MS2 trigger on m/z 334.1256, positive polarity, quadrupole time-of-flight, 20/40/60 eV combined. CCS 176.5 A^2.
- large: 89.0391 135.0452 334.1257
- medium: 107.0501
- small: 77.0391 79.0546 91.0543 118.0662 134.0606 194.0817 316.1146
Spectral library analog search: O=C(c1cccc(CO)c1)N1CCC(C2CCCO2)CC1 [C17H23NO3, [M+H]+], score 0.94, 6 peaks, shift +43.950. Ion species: [M+H]+. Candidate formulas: C18H17F2NO3 (+2.0 ppm), C13H21ClFN5S (-2.1 ppm), C16H14F3N5 (-5.4 ppm), C11H22F2NO6P (+9.1 ppm); 61 CHNOPSFCl formulas within 10 ppm. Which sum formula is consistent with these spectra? C18H17F2NO3. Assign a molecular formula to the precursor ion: C18H18F2NO3+. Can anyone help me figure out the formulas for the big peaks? 194.0817 C10H12NO3+; 89.0391 C7H5+; 77.0391 C6H5+. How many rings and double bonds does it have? 10. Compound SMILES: O=C(c1cccc(CO)c1)N1CC(O)CC1c1cc(F)ccc1F. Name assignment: 5-(2,5-difluorophenyl)-1-[3-(hydroxymethyl)benzoyl]pyrrolidin-3-ol.
